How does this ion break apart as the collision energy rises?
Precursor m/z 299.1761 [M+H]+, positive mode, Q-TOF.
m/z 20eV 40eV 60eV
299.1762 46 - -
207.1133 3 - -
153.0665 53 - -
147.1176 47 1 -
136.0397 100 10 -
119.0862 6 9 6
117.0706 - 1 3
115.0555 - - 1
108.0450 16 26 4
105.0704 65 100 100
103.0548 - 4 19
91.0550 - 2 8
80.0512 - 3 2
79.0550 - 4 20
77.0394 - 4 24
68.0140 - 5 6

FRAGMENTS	153.0665 C7H9N2O2+; 147.1176 C11H15+; 136.0397 C7H6NO2+; 108.0450 C6H6NO+; 79.0550 C6H7+; 77.0394 C6H5+
FORMULA	C18H22N2O2
SMILES	Cc1cccc(C(C)(C)CNC(=O)c2conc2C2CC2)c1
